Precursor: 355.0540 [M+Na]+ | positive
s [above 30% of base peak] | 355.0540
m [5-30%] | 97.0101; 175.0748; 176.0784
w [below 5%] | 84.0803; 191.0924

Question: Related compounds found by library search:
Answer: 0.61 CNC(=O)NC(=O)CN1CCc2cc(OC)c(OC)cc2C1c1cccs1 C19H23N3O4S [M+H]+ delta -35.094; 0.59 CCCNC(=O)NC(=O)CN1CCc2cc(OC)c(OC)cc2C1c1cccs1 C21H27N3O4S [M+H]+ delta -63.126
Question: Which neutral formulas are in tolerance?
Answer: C11H17ClN6S2 (+0.9 ppm), C16H16N2O2S2 (-1.6 ppm), C24H9FO (+3.1 ppm), C13H17O8P (-4.0 ppm); 49 CHNOPSFCl formulas within 5 ppm
Question: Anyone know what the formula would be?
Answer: C16H16N2O2S2
Question: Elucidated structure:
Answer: CCn1ccc2sc(C)c(C(=O)NCc3cccs3)c2c1=O
Question: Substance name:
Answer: 5-ETHYL-2-METHYL-4-OXO-N-[(THIOPHEN-2-YL)METHYL]-4H,5H-THIENO[3,2-C]PYRIDINE-3-CARBOXAMIDE
Question: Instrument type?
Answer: Orbitrap ID-X
Question: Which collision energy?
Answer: NCE 20%
